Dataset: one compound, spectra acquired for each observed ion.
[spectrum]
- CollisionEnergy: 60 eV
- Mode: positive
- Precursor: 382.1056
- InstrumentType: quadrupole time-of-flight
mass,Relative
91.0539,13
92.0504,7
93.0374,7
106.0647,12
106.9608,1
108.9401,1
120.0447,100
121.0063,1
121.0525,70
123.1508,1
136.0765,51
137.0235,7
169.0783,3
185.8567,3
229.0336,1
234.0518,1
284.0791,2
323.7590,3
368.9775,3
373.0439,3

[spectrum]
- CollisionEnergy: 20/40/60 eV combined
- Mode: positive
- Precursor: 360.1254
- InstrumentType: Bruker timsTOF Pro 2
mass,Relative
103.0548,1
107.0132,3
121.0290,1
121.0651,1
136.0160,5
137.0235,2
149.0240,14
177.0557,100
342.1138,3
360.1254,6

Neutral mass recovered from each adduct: 359.1164 from 382.1056 as [M+Na]+, 359.1181 from 360.1254 as [M+H]+.
formula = C19H18FNO5
name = 3-[(3,4-dihydro-2H-1,5-benzodioxepin-6-yl)formamido]-2-(4-fluorophenyl)propanoic acid
smiles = O=C(NCC(C(=O)O)c1ccc(F)cc1)c1cccc2c1OCCCO2
